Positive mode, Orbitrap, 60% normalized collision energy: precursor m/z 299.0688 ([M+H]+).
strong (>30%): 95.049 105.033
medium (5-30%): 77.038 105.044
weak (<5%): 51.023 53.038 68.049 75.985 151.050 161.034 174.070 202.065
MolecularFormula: C12H14N2O5S. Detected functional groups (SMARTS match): carboxylic acid; amide; sulfonamide; benzene ring. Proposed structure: c1(C(=O)N2CC(S(=O)(=O)NCC(=O)O)C2)ccccc1.
